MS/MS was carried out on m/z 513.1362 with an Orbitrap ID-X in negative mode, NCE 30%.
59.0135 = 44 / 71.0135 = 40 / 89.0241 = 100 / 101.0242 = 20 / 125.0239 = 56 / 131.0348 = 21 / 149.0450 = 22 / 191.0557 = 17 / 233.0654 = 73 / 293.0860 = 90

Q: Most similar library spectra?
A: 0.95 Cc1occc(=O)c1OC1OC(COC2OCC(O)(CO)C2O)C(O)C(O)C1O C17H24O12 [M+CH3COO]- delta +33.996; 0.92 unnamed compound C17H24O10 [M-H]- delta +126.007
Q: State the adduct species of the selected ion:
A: [M+Cl]-
Q: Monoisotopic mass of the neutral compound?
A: 478.1686
Q: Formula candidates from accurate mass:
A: C19H29Cl2FN6O3 (+1.2 ppm), C18H31F4N2O4PS (-2.2 ppm), C20H30O13 (-3.9 ppm); 164 CHNOPSFCl formulas within 5 ppm
Q: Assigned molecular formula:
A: C20H30O13
Q: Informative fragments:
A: 59.0135 = acetate or sugar cross-ring ion
Q: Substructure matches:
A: alcohol, methoxy, glycoside, benzene ring
Q: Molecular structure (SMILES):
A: COc1cc(OC2OC(COC3OCC(O)C(O)C3O)C(O)C(O)C2O)cc(OC)c1OC
